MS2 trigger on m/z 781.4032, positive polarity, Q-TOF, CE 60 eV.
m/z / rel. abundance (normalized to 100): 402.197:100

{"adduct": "[2M+Na]+", "formula": "C20H27F2N3O2"}
